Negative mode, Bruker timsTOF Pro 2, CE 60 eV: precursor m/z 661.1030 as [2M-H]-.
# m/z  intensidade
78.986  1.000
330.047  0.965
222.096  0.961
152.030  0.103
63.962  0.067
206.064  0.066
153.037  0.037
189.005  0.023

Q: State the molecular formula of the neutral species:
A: C13H17NO5S2
Q: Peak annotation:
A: 330.047 C13H16NO5S2-, 206.064 C11H12NOS-, 152.030 C8H8OS-, 78.986 CH3O2S-, 63.962 O2S-
Q: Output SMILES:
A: Cc1sc(C(=O)N2CCCC2C(=O)O)cc1CS(C)(=O)=O
Q: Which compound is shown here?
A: 1-[4-(methanesulfonylmethyl)-5-methylthiophene-2-carbonyl]pyrrolidine-2-carboxylic acid
